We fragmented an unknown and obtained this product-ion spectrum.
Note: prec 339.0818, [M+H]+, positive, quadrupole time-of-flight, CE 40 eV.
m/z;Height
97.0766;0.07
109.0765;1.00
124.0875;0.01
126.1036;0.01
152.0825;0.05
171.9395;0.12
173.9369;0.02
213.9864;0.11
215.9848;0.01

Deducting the [M+H]+ adduct from the precursor gives 339.0818 - 1.0073 = 338.0745 Da.
The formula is C14H19BrN4O (+0.9 ppm, RDBE 7).
With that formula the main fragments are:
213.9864 C8H9BrNO+, loss of C6H11N3
171.9395 C5H3BrNO+, loss of C9H17N3
152.0825 C7H10N3O+, loss of C7H10BrN
109.0765 C6H9N2+, loss of C8H11BrN2O
97.0766 C5H9N2+, loss of C9H11BrN2O
Candidate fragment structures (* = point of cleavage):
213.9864 *C(=O)c1cc(Br)cn1C(C)C
171.9395 *C(=O)c1cc(Br)cn1*
152.0825 *C(=O)NCc1cnn(C)c1C
109.0765 *Cc1cnn(C)c1C
Name: 4-bromo-N-[(1,5-dimethyl-1H-pyrazol-4-yl)methyl]-1-(propan-2-yl)-1H-pyrrole-2-carboxamide; Formula: C14H19BrN4O; SMILES: CC(C)n1cc(Br)cc1C(=O)NCc1cnn(C)c1C
